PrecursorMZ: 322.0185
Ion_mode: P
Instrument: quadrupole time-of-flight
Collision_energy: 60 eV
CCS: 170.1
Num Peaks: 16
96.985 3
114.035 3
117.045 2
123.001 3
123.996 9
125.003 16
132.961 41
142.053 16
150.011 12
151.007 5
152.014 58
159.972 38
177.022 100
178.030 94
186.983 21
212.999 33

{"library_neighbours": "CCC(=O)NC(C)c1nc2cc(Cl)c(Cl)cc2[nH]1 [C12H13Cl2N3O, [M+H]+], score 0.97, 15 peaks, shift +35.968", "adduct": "[M+H]+", "candidate_formulas": "C11H13Cl2N3O2S (+2.1 ppm), C9H12ClN5O2S2 (-2.7 ppm), C8H10F3NO7S (-5.6 ppm), C12H11ClF2NO3P (-6.5 ppm); 80 CHNOPSFCl formulas within 10 ppm", "formula": "C11H13Cl2N3O2S", "precursor_ion": "C11H14Cl2N3O2S+", "smiles": "CCS(=O)(=O)NC(C)c1nc2cc(Cl)c(Cl)cc2[nH]1"}
